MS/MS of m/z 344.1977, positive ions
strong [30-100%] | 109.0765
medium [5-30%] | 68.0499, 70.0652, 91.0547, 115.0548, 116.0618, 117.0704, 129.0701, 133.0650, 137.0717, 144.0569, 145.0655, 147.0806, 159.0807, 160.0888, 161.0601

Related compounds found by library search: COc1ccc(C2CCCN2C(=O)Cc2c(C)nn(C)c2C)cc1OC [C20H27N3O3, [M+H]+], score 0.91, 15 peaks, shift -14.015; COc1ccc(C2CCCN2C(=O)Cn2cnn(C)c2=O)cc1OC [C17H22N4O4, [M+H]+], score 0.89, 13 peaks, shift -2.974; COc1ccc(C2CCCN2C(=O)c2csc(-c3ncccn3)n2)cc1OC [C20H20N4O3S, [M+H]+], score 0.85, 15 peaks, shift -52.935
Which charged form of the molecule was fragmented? [M+H]+
So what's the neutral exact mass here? 343.1896
Top-ranked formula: C19H25N3O3
Which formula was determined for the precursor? C19H26N3O3+
Top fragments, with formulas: 145.0655 C10H9O+; 117.0704 C9H9+; 109.0765 C6H9N2+
Key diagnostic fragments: 91.0547 = benzyl/tropylium
Structure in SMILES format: COc1ccc(C2CCCN2C(=O)Cc2c(C)n[nH]c2C)cc1OC
Which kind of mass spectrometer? Bruker timsTOF Pro 2
Which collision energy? 60 eV
CCS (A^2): 186.0
